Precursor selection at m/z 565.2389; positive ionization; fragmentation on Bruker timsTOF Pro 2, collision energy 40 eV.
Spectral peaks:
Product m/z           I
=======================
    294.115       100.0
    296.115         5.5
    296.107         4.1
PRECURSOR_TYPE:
[2M+Na]+
What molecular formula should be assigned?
C13H21NO3S
